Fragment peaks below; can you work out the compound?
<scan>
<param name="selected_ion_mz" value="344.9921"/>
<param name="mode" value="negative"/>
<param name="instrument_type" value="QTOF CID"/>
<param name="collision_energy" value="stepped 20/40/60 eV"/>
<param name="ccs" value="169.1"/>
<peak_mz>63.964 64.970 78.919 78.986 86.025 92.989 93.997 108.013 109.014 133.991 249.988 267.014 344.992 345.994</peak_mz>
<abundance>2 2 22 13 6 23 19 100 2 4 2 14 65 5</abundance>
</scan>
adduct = [M-H]-
formula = C12H15BrN2O3S
smiles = C(C(=O)N1CCc2c(Br)cccc2C1)S(=O)(=O)NC
